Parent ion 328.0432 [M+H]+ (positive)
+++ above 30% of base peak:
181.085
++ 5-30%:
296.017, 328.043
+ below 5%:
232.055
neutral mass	327.0347
candidate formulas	C9H14NO10P (+1.2 ppm), C11H11FN5O2PS (+1.3 ppm), C11H18ClNO4S2 (-2.0 ppm), C12H13N3O4S2 (+3.6 ppm), C13H14NO5PS (+8.8 ppm); 91 CHNOPSFCl formulas within 10 ppm
formula	C12H13N3O4S2
neutral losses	CH4O (methanol) to 296.017
smiles	COC(=O)c1c(NS(=O)(=O)c2cccs2)nc2n1CCC2
instrument	Bruker timsTOF Pro 2
collision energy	20 eV
